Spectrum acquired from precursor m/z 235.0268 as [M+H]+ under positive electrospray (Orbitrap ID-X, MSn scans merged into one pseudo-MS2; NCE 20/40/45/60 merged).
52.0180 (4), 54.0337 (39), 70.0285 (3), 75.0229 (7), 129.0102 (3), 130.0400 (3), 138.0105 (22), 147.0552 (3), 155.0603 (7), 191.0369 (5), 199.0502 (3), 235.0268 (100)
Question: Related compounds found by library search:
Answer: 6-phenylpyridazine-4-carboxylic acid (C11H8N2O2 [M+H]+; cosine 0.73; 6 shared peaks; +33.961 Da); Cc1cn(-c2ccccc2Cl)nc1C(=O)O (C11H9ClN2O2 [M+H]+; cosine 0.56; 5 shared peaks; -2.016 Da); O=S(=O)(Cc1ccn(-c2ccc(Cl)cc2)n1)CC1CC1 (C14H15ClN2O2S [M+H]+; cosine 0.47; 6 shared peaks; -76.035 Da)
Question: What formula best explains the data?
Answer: C11H7ClN2O2
Question: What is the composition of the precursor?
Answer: C11H8ClN2O2+
Question: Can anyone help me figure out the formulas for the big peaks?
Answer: 191.0369 C10H8ClN2+; 155.0603 C10H7N2+; 75.0229 C6H3+
Question: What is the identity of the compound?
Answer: 2-(2-CHLOROPHENYL)PYRIMIDINE-5-CARBOXYLIC ACID
Question: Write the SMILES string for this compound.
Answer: O=C(O)c1cnc(-c2ccccc2Cl)nc1
